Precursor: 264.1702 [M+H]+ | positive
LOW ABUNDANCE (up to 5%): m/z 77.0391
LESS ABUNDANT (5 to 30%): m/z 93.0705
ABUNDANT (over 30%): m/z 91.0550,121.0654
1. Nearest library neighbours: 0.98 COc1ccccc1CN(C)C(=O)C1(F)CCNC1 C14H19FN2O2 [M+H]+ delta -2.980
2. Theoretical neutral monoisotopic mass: 263.1634
3. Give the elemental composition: C14H21N3O2
4. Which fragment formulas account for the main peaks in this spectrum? 121.0654 C8H9O+, 93.0705 C7H9+, 91.0550 C7H7+
5. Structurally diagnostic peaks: 91.0550 = benzyl/tropylium
6. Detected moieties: methoxy, tertiary amine, urea, benzene ring, piperazine
7. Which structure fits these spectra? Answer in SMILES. C1CN(Cc2ccccc2OC)CCN1C(=O)NC
8. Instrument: Bruker timsTOF Pro 2
9. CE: 40 eV
10. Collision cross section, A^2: 160.3
